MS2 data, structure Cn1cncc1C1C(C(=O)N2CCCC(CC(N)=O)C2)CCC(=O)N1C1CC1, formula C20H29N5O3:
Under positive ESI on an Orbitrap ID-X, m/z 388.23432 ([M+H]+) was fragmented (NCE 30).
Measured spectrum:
# high (over 30%)
143.11790 [C7H15N2O+]; 189.06597 [C10H9N2O2+]; 246.12386 [C13H16N3O2+]
# mid (5 to 30%)
126.09129 [C7H12NO+]; 161.07103 [C9H9N2O+]; 163.08664 [C9H11N2O+]; 220.14468 [C12H18N3O+]; 331.17660 [C17H23N4O3+]; 388.23447 [C20H30N5O3+]
# low (up to 5%)
147.05534 [C8H7N2O+]; 164.07066 [C9H10NO2+]; 202.13403 [C12H16N3+]
